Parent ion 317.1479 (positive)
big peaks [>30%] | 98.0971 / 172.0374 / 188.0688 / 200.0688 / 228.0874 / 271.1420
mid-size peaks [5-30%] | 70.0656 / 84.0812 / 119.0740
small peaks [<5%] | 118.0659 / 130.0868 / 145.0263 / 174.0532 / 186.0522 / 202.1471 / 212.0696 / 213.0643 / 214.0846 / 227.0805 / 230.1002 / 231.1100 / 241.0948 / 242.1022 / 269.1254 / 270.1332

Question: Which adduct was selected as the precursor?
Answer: [M+H]+
Question: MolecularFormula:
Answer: C15H19F3N2O2
Question: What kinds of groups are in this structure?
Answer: carboxylic acid; tertiary amine; aniline nitrogen; benzene ring; piperazine; trifluoromethyl
Question: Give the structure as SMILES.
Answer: CCC(C(=O)O)N1CCN(c2ccc(C(F)(F)F)cc2)CC1
Question: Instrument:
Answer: Bruker timsTOF Pro 2
Question: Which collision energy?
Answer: 40 eV
Question: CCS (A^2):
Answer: 174.8
